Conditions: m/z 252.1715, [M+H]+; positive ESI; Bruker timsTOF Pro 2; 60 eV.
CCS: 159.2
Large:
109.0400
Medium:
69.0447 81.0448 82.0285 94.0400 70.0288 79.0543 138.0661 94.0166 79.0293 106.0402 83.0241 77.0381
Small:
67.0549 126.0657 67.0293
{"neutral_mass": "251.1634", "precursor_ion": "C13H22N3O2+", "formula": "C13H21N3O2", "rdbe": "5", "groups": "methoxy, aniline nitrogen, pyrimidine", "smiles": "COc1ccnc(NCC2CCOC2C(C)C)n1"}
